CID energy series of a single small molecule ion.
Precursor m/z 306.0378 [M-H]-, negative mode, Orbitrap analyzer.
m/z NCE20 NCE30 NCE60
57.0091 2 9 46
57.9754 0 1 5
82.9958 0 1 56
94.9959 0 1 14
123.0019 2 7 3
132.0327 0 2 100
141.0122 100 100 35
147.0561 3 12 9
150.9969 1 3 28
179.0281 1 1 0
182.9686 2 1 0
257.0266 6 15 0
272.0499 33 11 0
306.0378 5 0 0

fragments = 141.0122 C5H5N2OS-, 94.9959 C5H3S-, 82.9958 C4H3S-, 57.0091 CHN2O-
formula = C13H13N3O2S2
smiles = COc1ccc(NC(=S)NNC(=O)c2cccs2)cc1
